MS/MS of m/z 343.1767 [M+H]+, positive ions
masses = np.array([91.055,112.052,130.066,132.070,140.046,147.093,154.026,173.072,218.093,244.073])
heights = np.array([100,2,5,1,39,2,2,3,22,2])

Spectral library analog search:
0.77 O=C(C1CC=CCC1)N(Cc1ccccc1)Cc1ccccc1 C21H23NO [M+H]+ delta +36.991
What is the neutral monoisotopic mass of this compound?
342.1692
Candidate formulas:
C18H22N4O3 (+0.7 ppm), C16H24F2N4S (+1.3 ppm), C11H28ClN6O2P (-1.7 ppm), C17H26O7 (+4.6 ppm), C18H25ClF2N2 (+5.8 ppm); 49 CHNOPSFCl formulas within 10 ppm
Top-ranked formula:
C18H22N4O3
Identify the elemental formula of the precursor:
C18H23N4O3+
Compound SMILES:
Nc1c(C(=O)N(Cc2ccccc2)C2CCCCC2)[nH]c(=O)[nH]c1=O
Instrument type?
Bruker timsTOF Pro 2
Collision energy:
40 eV
Collision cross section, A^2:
177.5
